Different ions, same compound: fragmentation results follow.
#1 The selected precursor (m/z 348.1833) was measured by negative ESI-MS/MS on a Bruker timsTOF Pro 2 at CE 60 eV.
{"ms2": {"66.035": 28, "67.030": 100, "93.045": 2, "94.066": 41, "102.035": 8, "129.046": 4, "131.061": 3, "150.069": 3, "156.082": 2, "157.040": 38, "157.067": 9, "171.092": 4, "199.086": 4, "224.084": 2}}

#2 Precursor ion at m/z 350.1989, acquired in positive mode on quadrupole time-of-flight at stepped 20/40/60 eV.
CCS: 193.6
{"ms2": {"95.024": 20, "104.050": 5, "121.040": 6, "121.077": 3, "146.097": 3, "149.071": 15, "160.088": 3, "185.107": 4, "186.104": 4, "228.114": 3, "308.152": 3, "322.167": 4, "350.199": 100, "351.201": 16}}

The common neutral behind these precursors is 349.1906 from 348.1833 as [M-H]-; 349.1916 from 350.1989 as [M+H]+.
Q: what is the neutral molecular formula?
C20H23N5O
Label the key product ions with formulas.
from the [M+H]+ precursor, 322.167 C18H20N5O+, 149.071 C8H9N2O+, 121.040 C6H5N2O+, 104.050 C7H6N+, 95.024 C4H3N2O+
Which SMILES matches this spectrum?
CC(C)c1c(NC(=O)c2ccnn2C2CCC2)cnn1-c1ccccc1
